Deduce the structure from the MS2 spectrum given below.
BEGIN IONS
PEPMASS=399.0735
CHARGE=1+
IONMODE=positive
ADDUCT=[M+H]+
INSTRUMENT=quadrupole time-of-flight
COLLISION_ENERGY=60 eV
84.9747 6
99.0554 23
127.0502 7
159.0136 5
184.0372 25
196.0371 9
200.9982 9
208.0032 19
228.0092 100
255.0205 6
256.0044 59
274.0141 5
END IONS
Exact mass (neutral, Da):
398.0660
Base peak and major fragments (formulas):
256.0044 C11H5F3NOS+, 127.0502 C5H7N2O2+, 99.0554 C4H7N2O+
Proposed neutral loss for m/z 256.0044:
C5H9N3O2
Formula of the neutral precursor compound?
C16H13F3N4O3S
How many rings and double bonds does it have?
11
Groups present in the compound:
amide, imide, urea, benzene ring, thiazole, trifluoromethyl
Title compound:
N-[2-(2,5-dioxoimidazolidin-1-yl)ethyl]-2-[3-(trifluoromethyl)phenyl]-1,3-thiazole-4-carboxamide
Canonical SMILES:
O=C(NCCN1C(=O)CNC1=O)c1csc(-c2cccc(C(F)(F)F)c2)n1
